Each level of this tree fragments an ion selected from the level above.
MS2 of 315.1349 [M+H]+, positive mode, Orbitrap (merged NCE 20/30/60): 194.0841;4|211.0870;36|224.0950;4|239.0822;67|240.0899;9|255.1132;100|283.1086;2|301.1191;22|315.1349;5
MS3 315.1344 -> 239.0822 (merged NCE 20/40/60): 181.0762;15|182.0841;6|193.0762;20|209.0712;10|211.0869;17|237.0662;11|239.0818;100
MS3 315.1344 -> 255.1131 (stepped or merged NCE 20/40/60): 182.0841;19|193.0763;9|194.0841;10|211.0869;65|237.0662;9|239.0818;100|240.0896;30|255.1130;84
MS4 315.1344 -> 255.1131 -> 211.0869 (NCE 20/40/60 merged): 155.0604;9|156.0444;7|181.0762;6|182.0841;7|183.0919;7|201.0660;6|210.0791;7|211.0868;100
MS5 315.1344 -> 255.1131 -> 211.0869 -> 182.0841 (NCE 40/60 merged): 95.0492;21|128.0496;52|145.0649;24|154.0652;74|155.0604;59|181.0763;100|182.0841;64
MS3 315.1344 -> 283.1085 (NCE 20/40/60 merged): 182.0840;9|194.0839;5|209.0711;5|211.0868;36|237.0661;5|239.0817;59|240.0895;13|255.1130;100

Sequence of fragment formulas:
C17H19N2O4+ -(C3H8O2)-> C14H11N2O2+
C17H19N2O4+ -(C2H4O2)-> C15H15N2O2+ -(C2H4O)-> C13H11N2O+ -(CHO)-> C12H10N2+
C17H19N2O4+ -(CH4O)-> C16H15N2O3+
So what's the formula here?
C17H18N2O4
Which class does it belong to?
Pyridoindoles
Resolved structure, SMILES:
COc1cc2[nH]c3cnc(C(=O)OC)c(CC)c3c2cc1OC
Any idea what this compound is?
DMCM
